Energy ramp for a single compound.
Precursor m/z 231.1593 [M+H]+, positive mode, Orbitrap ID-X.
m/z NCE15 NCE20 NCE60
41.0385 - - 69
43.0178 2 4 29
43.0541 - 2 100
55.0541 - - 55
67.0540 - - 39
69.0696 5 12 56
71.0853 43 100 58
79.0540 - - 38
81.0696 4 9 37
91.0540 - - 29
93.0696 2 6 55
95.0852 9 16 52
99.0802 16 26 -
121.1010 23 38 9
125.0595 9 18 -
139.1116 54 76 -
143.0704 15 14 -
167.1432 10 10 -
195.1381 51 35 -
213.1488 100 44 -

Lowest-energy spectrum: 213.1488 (C12H21O3+) on top. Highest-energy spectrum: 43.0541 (C3H7+) on top.
What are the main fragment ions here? 213.1488 C12H21O3+, 195.1381 C12H19O2+, 143.0704 C7H11O3+, 139.1116 C9H15O+, 125.0595 C7H9O2+, 121.1010 C9H13+, 99.0802 C6H11O+, 95.0852 C7H11+
Elemental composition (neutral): C12H22O4
Translate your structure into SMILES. CCC(O)C(C)C1CCC(C(C)C(=O)O)O1
